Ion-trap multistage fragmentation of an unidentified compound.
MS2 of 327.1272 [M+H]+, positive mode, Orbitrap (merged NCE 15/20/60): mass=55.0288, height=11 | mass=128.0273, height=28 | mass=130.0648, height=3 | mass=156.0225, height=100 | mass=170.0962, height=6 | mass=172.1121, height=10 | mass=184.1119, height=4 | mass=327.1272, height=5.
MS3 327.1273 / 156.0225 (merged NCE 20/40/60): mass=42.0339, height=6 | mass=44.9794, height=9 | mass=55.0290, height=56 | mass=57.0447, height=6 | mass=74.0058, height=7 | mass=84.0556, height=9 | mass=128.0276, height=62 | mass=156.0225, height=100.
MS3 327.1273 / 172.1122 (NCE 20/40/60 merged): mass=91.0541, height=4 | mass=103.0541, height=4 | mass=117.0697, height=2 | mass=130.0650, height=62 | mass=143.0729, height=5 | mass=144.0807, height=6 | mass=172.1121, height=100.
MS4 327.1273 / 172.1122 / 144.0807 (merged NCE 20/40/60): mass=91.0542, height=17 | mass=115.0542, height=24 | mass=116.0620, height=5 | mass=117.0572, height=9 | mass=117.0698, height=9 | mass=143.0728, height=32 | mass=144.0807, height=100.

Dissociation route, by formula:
C17H19N4OS+, minus C12H13N gives C5H6N3OS+
C17H19N4OS+, minus C5H5N3OS gives C12H14N+, minus C2H4 gives C10H10N+
Deduce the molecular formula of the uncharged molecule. C17H18N4OS
Report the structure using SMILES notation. c1ccc2c(c1)c1c(n2C(=O)CSc2nncn2C)CCCC1
Compound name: 9-{[(4-methyl-4H-1,2,4-triazol-3-yl)sulfanyl]acetyl}-2,3,4,9-tetrahydro-1H-carbazole
